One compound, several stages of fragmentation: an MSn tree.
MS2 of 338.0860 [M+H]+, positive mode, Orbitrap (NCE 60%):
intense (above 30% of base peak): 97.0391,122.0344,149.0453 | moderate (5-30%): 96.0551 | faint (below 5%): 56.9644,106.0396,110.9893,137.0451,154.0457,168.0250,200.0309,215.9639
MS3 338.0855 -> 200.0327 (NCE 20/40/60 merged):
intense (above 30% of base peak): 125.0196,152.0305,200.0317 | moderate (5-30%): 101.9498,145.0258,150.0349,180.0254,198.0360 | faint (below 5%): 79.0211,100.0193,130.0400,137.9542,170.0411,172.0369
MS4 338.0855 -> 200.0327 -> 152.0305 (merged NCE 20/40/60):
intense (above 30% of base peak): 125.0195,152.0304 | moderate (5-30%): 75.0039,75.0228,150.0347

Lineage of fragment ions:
C14H11F3N5O2+ -(C5H6N4O)-> C9H5F3NO+ -(CHFO)-> C8H4F2N+
Give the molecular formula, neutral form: C14H10F3N5O2. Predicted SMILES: FC(F)(F)c1ccccc1NC(=O)Cn1nc2ncccn2c1=O.
